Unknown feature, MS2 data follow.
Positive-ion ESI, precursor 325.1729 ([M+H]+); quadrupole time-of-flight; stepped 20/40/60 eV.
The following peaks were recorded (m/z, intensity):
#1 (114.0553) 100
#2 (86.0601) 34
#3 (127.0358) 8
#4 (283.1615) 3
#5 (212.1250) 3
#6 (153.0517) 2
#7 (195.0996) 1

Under [M+H]+, neutral M equals 325.1729 - 1.0073 = 324.1656 Da.
Mass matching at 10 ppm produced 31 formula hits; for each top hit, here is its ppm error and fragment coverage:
C12H28N4O2S2 +0.8 ppm, 93%
C17H22F2N2O2 +2.1 ppm, 97%
C11H24N4O7 +3.5 ppm, 92%
C14H29ClN2O2S +5.5 ppm, 91%
C12H25FN4O3S +7.7 ppm, 92%
best_formula=C17H22F2N2O2 ppm_error=+2.1 rdbe=7
Annotated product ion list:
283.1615 C15H21F2N2O+, loss of ketene (C2H2O)
127.0358 C7H5F2+, loss of C10H18N2O2
114.0553 C5H8NO2+, loss of C12H15F2N
86.0601 C4H8NO+, loss of C13H15F2NO
Product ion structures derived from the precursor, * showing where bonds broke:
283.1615 *N(C)CC(=O)NCC1(c2c(F)cccc2F)CCCC1
114.0553 *C(=O)CN(C)C(C)=O
86.0601 *CN(C)C(C)=O
Pretty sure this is N-{[1-(2,6-difluorophenyl)cyclopentyl]methyl}-2-(N-methylacetamido)acetamide, C17H22F2N2O2, SMILES C(NC(=O)CN(C)C(C)=O)C1(c2c(F)cccc2F)CCCC1.
